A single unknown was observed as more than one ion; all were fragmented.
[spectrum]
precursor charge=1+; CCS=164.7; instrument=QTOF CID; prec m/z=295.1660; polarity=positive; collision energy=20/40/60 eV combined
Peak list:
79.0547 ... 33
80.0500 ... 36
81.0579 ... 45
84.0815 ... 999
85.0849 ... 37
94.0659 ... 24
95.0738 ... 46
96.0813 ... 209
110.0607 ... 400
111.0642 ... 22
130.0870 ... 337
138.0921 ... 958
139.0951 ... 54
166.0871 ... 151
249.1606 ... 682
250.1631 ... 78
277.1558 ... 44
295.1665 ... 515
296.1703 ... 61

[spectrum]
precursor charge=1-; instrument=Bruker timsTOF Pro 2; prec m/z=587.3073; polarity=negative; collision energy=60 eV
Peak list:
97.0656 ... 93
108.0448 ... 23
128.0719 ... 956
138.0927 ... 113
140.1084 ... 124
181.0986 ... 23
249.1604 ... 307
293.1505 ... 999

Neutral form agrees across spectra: 294.1587 from 295.1660 as [M+H]+, 294.1573 from 587.3073 as [2M-H]-.
Question: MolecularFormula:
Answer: C15H22N2O4
Question: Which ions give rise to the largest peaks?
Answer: from the [2M-H]- precursor, 293.1505 C15H21N2O4-, 249.1604 C14H21N2O2-, 140.1084 C8H14NO-, 138.0927 C8H12NO-, 128.0719 C6H10NO2-
Question: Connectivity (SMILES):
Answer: Cc1noc(C)c1CC(C)C(=O)NC1(C(=O)O)CCCC1
